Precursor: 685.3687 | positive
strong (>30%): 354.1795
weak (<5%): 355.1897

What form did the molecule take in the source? [2M+Na]+. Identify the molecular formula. C18H25N3O3. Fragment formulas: 354.1795 C18H25N3NaO3+. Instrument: Bruker timsTOF Pro 2. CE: 40 eV. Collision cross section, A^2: 270.3.
